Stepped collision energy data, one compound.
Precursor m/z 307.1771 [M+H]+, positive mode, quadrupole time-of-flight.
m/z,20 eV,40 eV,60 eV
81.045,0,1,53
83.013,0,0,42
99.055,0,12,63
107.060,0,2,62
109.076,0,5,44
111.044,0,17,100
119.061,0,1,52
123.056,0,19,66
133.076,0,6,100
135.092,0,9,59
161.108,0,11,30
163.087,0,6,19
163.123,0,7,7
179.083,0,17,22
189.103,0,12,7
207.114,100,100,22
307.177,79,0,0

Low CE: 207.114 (C11H15N2O2+) most intense. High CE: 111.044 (C6H7O2+) most intense.
{"formula": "C15H22N4O3", "smiles": "CCn1ccnc1C1OCCCC1C(=O)N1CCNC(=O)C1", "name": "4-[(2R,3R)-2-(1-ethyl-1H-imidazol-2-yl)oxane-3-carbonyl]piperazin-2-one"}
